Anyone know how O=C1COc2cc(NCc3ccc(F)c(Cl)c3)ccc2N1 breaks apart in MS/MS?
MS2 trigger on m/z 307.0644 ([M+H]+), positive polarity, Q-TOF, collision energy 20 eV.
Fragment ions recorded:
	143.006:35 <C7H5ClF+>
	163.051:5 <C8H7N2O2+>
	164.059:100 <C8H8N2O2+>
	306.057:7 <C15H12ClFN2O2+>
	307.063:4 <C15H13ClFN2O2+>
CCS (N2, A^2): 172.1
